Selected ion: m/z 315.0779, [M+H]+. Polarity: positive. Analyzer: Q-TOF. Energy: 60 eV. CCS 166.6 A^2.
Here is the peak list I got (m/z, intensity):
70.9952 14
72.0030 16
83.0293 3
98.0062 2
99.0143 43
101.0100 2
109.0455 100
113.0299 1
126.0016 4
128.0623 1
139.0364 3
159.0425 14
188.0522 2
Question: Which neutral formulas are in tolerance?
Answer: C14H13F3N2OS (+1.8 ppm), C17H7FN6 (-3.2 ppm), C16H14N2O3S (-6.0 ppm); 72 CHNOPSFCl formulas within 10 ppm
Question: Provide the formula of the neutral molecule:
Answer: C14H13F3N2OS
Question: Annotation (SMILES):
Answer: Cc1ncsc1C(=O)N(C)C(c1ccccc1)C(F)(F)F
